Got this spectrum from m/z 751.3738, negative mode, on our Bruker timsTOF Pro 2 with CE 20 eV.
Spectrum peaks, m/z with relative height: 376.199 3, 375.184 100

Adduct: [2M-H]-
Neutral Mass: 376.1899
Formula: C22H24N4O2
Rdbe: 13
